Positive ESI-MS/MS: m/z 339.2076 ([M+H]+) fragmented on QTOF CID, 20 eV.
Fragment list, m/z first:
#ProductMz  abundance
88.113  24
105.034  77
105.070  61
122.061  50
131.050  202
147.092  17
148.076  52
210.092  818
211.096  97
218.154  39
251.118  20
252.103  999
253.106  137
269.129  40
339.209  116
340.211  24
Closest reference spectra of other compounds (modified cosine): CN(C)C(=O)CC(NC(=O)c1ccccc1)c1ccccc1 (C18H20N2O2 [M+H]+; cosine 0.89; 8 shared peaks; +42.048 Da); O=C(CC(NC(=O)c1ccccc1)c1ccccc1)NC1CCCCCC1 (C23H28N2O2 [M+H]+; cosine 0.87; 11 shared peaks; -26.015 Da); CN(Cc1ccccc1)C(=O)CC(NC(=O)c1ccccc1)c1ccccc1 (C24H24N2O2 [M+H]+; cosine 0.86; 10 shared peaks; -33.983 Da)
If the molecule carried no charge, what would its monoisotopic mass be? 338.1994
Possible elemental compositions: C21H26N2O2 (+2.6 ppm), C17H32ClFO3 (-6.1 ppm), C26H26 (-9.2 ppm); 30 CHNOPSFCl formulas within 10 ppm
Which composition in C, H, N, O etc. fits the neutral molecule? C21H26N2O2
MS2 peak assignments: 252.103 C16H14NO2+; 210.092 C14H12NO+; 131.050 C9H7O+; 105.070 C8H9+; 105.034 C7H5O+
Diagnostic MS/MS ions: 105.034 = benzoyl
Structure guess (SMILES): CCC(C)(C)NC(=O)CC(NC(=O)c1ccccc1)c1ccccc1
Any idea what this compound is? N-(2-methylbutan-2-yl)-3-phenyl-3-(phenylformamido)propanamide
